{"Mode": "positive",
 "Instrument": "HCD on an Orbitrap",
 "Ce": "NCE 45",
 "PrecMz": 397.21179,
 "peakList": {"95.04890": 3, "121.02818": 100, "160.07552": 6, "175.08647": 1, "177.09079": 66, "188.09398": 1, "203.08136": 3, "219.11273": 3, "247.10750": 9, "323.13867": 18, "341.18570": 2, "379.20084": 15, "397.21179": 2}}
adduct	[M+H]+
formula	C23H28N2O4
smiles	CCCCOc1ccc(C(=O)Nc2ccc(OC)c(N3CCCCC3=O)c2)cc1
